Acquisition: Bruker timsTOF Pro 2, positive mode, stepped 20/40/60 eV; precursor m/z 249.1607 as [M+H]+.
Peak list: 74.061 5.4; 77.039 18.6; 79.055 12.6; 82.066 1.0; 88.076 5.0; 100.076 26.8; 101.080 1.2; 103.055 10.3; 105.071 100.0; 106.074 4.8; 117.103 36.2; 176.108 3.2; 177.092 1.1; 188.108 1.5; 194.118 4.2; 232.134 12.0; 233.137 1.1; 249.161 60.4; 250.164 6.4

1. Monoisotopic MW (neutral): 248.1525
2. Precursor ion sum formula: C14H21N2O2+
3. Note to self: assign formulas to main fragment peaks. 117.103 C5H13N2O+, 105.071 C8H9+, 100.076 C5H10NO+
4. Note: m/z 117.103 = C5H13N2O+
5. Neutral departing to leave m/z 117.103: C9H8O
6. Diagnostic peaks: 100.076 = methylene-morpholinium, 77.039 = phenyl
7. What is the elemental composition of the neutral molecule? C14H20N2O2
8. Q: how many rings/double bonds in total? 6
9. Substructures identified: amide, primary amine, benzene ring, morpholine
10. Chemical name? 1-[2-(aminomethyl)morpholin-4-yl]-2-(3-methylphenyl)ethan-1-one
11. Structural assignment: Cc1cccc(CC(=O)N2CCOC(CN)C2)c1
